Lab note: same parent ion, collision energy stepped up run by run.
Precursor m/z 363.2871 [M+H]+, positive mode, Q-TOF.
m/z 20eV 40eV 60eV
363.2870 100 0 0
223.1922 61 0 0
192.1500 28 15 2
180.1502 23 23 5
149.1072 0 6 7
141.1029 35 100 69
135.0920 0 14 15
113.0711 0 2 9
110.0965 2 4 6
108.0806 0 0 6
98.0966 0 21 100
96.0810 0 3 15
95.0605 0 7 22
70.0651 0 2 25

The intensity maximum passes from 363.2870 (C19H35N6O+) at low energy to 98.0966 (C6H12N+) at high energy.
Fragments	223.1922 C12H23N4+; 192.1500 C11H18N3+; 180.1502 C10H18N3+; 141.1029 C7H13N2O+; 135.0920 C8H11N2+; 98.0966 C6H12N+; 96.0810 C6H10N+; 95.0605 C5H7N2+
Formula	C19H34N6O
Smiles	N1(C)CCCC(CN(C)C(=O)NC2CCN(C)CC2)C1c1cnn(C)c1
